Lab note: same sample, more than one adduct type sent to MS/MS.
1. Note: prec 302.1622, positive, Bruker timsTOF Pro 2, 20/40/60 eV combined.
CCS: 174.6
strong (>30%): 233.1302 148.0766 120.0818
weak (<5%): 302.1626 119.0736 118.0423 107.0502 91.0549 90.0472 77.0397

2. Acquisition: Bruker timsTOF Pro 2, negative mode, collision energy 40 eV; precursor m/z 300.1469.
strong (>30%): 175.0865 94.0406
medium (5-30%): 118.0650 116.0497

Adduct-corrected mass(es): 301.1549 from 302.1622 as [M+H]+; 301.1542 from 300.1469 as [M-H]-.
Formula	C15H19N5O2
Fragments	from the [M-H]- precursor, 175.0865 C10H11N2O-, 118.0650 C8H8N-, 116.0497 C8H6N-, 94.0406 C4H4N3-
Smiles	CNC(=O)c1ccc(CN2CCOCC2c2nc[nH]n2)cc1
